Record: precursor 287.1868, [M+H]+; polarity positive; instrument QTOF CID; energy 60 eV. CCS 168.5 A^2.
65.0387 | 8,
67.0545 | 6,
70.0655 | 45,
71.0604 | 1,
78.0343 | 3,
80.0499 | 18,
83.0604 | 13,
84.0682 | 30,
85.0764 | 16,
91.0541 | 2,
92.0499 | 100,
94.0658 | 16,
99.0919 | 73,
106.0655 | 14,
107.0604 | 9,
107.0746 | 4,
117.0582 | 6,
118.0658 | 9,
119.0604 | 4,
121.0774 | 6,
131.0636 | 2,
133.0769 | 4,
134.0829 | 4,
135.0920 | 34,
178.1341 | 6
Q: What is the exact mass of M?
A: 286.1794
Q: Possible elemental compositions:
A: C16H22N4O (+0.6 ppm), C11H22F4N4 (+5.1 ppm), C15H26O5 (+5.2 ppm), C9H19FN10 (+6.0 ppm), C10H24F2N4O3 (-7.4 ppm); 11 CHNOPSFCl formulas within 10 ppm
Q: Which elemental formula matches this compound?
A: C16H22N4O
Q: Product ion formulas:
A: 135.0920 C8H11N2+; 99.0919 C5H11N2+; 92.0499 C6H6N+; 84.0682 C4H8N2+; 70.0655 C4H8N+
Q: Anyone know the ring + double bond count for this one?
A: 8
Q: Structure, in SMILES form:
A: O=C(NC1CC=CC1)N1CCN(Cc2ccccn2)CC1
